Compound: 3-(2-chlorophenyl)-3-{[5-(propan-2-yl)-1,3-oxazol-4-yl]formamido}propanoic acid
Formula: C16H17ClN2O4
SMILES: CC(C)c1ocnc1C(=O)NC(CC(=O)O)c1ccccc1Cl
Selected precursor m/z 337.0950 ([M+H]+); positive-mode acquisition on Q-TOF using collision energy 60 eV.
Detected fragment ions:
Peak m/z = 77.0386,138.0556,113.0154,141.0105,82.0651,110.0604,96.0082,137.0159,102.0457,101.0388
rel_int = 100,81,37,30,22,11,7,7,6,6
Ion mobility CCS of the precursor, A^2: 176.1
